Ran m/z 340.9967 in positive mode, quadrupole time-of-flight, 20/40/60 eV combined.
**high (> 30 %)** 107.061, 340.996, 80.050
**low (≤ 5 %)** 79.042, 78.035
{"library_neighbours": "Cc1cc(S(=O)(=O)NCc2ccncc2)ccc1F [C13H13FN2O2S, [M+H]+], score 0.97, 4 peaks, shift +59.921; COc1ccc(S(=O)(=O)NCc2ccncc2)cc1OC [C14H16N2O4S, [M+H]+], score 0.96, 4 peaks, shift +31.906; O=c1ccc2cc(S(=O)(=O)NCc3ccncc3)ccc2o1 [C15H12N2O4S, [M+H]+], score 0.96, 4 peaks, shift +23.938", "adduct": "[M+H]+", "neutral_mass": "339.9881", "formula": "C13H13BrN2O2S", "fragments": "107.061 C6H7N2+; 80.050 C5H6N+", "smiles": "Cc1cc(Br)ccc1S(=O)(=O)NCc1ccncc1"}
